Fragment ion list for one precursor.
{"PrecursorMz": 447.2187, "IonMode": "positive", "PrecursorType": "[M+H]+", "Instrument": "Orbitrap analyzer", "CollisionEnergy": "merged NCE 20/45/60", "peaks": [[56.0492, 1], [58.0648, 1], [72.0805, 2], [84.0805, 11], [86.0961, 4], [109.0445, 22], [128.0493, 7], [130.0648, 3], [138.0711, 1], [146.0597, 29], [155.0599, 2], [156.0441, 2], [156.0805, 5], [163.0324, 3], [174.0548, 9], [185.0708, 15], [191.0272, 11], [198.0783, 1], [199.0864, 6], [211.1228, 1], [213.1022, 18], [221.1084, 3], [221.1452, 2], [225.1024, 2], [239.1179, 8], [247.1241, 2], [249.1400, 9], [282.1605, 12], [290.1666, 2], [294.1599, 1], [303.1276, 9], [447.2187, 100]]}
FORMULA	C26H27FN4O2
SMILES	O=C(c1nccc2ccccc12)N1CCCN(C2CCN(Cc3ccc(F)cc3)C2=O)CC1
NAME	1-[(4-FLUOROPHENYL)METHYL]-3-[4-(ISOQUINOLINE-1-CARBONYL)-1,4-DIAZEPAN-1-YL]PYRROLIDIN-2-ONE
